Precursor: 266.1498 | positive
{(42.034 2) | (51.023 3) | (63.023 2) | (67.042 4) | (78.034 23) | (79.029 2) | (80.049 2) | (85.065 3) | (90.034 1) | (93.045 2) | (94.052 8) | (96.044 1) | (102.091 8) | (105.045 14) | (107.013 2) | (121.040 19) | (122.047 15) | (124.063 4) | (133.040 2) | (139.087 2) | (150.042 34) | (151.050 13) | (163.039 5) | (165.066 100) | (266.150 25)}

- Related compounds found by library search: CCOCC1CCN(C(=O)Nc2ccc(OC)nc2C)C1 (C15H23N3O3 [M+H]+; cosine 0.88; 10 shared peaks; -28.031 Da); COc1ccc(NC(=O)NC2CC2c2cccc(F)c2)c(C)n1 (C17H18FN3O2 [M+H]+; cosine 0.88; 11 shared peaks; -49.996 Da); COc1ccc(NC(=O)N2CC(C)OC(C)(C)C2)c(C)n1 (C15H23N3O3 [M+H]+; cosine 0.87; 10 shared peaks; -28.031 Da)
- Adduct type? [M+H]+
- Neutral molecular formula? C13H19N3O3
- What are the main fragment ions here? 165.066 C8H9N2O2+; 151.050 C7H7N2O2+; 150.042 C7H6N2O2+; 122.047 C6H6N2O+; 121.040 C6H5N2O+; 105.045 C6H5N2+; 102.091 C5H12NO+; 78.034 C5H4N+
- Resolved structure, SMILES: COc1ccc(NC(=O)NCC2CCCO2)c(C)n1
- Instrument: Orbitrap ID-X, MSn scans merged into one pseudo-MS2
- CE: merged NCE 20/30/40/60
